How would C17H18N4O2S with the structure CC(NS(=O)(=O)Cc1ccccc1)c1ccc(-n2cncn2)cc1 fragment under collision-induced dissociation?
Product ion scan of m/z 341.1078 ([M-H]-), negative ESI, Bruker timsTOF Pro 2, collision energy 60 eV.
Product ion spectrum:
S (above 30% of base peak): 63.964 [O2S-]
M (5-30%): 77.966 [NO2S-] 144.055 [C8H6N3-]
W (below 5%): 142.040 [C8H4N3-] 144.061
Collision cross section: 181.4
